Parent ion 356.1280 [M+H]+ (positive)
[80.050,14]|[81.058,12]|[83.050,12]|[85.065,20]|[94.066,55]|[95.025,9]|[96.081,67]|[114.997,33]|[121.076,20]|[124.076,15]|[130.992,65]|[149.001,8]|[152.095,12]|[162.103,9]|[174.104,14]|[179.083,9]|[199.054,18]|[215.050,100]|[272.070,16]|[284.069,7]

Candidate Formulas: C15H21N3O5S (+1.5 ppm), C12H20ClF2N5O3 (-4.4 ppm), C12H17N7O6 (-9.3 ppm); 82 CHNOPSFCl formulas within 10 ppm
Formula: C15H21N3O5S
Precursor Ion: C15H22N3O5S+
Smiles: CC1C2CN(S(=O)(=O)c3cnn(C4CCOCC4)c3)C1(C(=O)O)C2
Instrument: Bruker timsTOF Pro 2
Collision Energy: 40 eV
Ccs: 180.6
